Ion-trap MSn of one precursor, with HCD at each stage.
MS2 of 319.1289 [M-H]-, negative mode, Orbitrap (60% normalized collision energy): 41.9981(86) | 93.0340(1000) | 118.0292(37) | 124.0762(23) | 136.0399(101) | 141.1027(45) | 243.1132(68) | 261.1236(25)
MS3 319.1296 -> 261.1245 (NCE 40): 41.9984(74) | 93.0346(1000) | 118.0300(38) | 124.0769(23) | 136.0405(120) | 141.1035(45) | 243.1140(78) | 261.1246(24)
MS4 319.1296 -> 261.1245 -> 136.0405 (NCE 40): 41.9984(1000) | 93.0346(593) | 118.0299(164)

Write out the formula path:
C16H19N2O5- -(C2H2O2)-> C14H17N2O3- -(C7H11NO)-> C7H6NO2-
1. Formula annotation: C16H20N2O5
2. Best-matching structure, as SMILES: NC(=O)C1CCCC(NC(=O)c2ccc(OCC(=O)O)cc2)C1
